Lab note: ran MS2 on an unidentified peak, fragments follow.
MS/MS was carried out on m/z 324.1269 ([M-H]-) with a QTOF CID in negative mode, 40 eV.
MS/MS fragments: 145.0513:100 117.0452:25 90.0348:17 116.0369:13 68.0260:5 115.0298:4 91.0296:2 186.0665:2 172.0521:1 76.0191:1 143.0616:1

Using [M-H]-, the arithmetic 324.1269 + 1.0073 gives 325.1342 Da for M.
Exam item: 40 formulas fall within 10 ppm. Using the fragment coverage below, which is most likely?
C17H16FN5O +0.9 ppm, 100%
C14H17F2N5O2 -2.6 ppm, 100%
C12H19N7O2S +6.4 ppm, 100%
Equal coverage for C17H16FN5O and C14H17F2N5O2 in the MS/MS; the formula we report is C17H16FN5O (+0.9 ppm, RDBE 12).
Identify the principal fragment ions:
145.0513 C7H5N4-, loss of C10H10FNO
117.0452 C7H5N2-, loss of C10H10FN3O
115.0298 C7H3N2-, loss of C10H12FN3O
90.0348 C6H4N-, loss of C11H11FN4O
68.0260 C2H2N3-, loss of C15H13FN2O
Confirmed: c1c(C(=O)NCCCc2cccc(F)c2)cncc1-n1ccnn1 (C17H16FN5O).
